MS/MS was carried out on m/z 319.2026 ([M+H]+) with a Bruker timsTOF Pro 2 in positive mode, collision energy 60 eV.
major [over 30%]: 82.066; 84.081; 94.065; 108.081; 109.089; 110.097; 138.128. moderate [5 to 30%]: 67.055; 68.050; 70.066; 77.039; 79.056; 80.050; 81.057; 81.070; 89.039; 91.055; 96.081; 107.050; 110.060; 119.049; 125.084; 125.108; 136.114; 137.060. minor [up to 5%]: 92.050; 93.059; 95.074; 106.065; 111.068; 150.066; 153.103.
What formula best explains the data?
C18H26N2O3
What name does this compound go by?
N-(1-cyclobutylpiperidin-4-yl)-2-[4-(hydroxymethyl)phenoxy]acetamide
Predicted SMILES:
C1(NC(=O)COc2ccc(CO)cc2)CCN(C2CCC2)CC1
